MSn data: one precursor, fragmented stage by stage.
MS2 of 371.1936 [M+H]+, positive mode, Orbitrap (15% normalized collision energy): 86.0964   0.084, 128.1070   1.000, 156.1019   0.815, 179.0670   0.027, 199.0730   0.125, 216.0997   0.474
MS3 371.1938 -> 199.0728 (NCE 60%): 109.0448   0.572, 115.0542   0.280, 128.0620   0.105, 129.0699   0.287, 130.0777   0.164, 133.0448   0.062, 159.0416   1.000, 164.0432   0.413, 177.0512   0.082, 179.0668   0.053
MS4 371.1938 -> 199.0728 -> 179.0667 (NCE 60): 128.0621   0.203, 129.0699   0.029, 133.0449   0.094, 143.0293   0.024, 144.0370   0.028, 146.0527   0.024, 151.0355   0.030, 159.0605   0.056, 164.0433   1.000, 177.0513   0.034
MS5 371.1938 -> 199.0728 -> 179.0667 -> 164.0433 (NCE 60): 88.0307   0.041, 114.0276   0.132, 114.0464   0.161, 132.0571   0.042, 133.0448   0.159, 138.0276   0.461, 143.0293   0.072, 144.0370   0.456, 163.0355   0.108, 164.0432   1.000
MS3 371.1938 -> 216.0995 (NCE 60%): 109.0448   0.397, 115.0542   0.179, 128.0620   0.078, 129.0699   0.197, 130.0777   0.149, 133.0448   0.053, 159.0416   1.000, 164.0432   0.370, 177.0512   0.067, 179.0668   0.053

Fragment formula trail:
C19H26F3N2O2+ -(C8H16N2O2)-> C11H10F3+ -(FH)-> C11H9F2+ -(CH3)-> C10H6F2+
C19H26F3N2O2+ -(C8H13NO2)-> C11H13F3N+
Question: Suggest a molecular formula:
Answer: C19H25F3N2O2
Question: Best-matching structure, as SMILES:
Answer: CCC(C)C(NC(C)=O)C(=O)NC1CC(c2ccc(C(F)(F)F)cc2)C1
